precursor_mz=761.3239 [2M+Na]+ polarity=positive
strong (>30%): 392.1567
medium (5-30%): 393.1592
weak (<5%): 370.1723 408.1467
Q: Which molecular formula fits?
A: C18H22F3N3O2
Q: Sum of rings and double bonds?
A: 8
Q: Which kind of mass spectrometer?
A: Bruker timsTOF Pro 2
Q: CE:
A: 20 eV
Q: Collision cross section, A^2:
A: 253.4
